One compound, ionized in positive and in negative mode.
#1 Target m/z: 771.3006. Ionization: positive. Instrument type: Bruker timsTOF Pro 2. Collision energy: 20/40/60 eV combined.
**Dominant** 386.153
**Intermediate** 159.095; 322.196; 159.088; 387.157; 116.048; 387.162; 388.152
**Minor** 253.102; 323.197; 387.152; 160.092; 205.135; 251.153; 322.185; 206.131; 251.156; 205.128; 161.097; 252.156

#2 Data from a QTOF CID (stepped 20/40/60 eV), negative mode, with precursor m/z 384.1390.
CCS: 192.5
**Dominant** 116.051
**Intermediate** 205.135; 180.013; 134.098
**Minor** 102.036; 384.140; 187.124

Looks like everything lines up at 385.1467 from 771.3006 as [2M+H]+; 385.1463 from 384.1390 as [M-H]- neutral.
- What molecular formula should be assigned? C20H23N3O3S
- Key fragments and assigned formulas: from the [2M+H]+ precursor, 386.153 C20H24N3O3S+, 116.048 C8H6N+
- In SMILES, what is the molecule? Cc1cc(C)c(NC(=O)CN(C)S(=O)(=O)Cc2ccc(C#N)cc2)c(C)c1
